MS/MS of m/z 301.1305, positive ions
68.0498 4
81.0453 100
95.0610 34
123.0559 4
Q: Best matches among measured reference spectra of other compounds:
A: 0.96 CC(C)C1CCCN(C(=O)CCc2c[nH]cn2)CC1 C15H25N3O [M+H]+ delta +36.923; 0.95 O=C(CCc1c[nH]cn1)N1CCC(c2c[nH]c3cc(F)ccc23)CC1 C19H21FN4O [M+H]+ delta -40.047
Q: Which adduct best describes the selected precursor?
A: [M+H]+
Q: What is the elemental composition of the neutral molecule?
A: C15H16N4O3
Q: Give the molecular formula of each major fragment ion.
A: 95.0610 C5H7N2+, 81.0453 C4H5N2+
Q: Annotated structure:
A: COc1ccc(-c2noc(CCc3c[nH]cn3)n2)c(OC)c1
Q: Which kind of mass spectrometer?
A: Bruker timsTOF Pro 2
Q: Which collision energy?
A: 60 eV
Q: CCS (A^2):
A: 171.6
